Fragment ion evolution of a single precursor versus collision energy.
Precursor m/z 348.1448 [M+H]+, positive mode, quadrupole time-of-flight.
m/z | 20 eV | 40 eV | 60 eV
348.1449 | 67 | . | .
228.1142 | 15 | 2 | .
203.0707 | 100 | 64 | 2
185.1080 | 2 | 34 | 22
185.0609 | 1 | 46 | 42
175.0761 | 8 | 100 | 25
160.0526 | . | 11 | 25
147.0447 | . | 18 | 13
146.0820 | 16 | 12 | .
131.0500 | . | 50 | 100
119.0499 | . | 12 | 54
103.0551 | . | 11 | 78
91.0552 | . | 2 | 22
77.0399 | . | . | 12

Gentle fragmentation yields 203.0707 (C12H11O3+) as the main ion, while stronger fragmentation makes 131.0500 (C9H7O+) the main ion.
Which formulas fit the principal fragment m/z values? 228.1142 C15H16O2+, 203.0707 C12H11O3+, 185.0609 C12H9O2+, 175.0761 C11H11O2+, 160.0526 C10H8O2+, 147.0447 C9H7O2+, 146.0820 C6H12NO3+, 131.0500 C9H7O+. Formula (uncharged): C18H21NO6. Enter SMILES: O=C(C1CC1c1ccc2c(c1)OCCO2)N1CCC(O)(C(=O)O)CC1.
